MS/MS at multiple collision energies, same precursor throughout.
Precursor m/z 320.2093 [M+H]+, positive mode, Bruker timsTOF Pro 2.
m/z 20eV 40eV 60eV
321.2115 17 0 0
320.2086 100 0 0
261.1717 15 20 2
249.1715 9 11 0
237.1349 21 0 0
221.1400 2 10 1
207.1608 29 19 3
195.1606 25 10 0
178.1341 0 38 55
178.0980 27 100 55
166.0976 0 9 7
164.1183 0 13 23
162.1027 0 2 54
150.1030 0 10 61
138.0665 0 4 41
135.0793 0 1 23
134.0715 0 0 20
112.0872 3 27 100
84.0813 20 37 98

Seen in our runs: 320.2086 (C16H26N5O2+) tops the low-energy scan, 112.0872 (C5H10N3+) tops the high-energy scan.
1. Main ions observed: 261.1717 C14H21N4O+, 249.1715 C13H21N4O+, 207.1608 C11H19N4+, 195.1606 C10H19N4+, 178.1341 C10H16N3+, 178.0980 C9H12N3O+, 164.1183 C9H14N3+, 162.1027 C9H12N3+
2. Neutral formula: C16H25N5O2
3. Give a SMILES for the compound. CC(=O)N1CC(C(=O)N2CCCCC2c2n[nH]c(C(C)C)n2)C1
